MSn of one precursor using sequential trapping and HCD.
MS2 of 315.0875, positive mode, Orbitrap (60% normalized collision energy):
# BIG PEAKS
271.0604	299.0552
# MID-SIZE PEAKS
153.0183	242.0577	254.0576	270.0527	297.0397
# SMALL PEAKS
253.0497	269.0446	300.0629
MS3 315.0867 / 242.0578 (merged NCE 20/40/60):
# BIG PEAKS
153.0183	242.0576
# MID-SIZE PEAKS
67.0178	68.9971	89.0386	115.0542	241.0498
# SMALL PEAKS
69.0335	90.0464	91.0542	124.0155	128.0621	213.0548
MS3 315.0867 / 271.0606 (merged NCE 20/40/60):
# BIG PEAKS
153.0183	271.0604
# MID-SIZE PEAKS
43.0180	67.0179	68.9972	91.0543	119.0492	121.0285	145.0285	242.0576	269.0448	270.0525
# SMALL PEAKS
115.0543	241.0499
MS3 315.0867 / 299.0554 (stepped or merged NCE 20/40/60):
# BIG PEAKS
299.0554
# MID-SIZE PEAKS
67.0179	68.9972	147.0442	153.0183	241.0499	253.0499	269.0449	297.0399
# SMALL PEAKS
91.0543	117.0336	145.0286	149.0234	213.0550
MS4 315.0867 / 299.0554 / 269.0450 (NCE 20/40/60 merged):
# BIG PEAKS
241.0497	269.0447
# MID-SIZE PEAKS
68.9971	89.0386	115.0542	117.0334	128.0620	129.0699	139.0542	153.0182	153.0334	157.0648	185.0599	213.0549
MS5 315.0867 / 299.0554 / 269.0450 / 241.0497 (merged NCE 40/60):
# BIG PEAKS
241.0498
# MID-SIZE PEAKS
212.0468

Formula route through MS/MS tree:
C17H15O6+, minus C3H5O2 gives C14H10O4+
C17H15O6+, minus C2H4O gives C15H11O5+
C17H15O6+, minus CH4 gives C16H11O6+, minus CH2O gives C15H9O5+, minus CO gives C14H9O4+
{"adduct": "[M+H]+", "formula": "C17H14O6", "class": "Flavonoids / O-methylated flavonoids", "np_class": "Shikimates and Phenylpropanoids > Flavonoids", "smiles": "COc1ccc(-c2cc(=O)c3c(O)cc(O)cc3o2)cc1OC", "name": "4'-METHYLCHRYSOERIOL", "reported_from": "Artemisia ludoviciana, Artemisia frigida"}
